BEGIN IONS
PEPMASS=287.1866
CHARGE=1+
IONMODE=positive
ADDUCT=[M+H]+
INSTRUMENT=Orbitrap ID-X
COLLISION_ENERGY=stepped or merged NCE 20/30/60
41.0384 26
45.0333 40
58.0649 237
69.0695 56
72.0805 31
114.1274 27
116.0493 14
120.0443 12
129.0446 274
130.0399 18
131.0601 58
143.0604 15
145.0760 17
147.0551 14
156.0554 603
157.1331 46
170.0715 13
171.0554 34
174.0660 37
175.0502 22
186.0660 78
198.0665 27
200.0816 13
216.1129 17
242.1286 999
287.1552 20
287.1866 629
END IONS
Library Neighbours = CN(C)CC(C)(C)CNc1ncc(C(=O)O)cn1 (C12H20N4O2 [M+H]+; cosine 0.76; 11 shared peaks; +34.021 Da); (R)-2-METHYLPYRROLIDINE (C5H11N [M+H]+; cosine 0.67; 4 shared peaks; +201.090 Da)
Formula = C16H22N4O
Diagnostic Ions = 58.0649 = dimethyliminium
Smiles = CC(C)C(CN(C)C)NC(=O)c1nncc2ccccc12
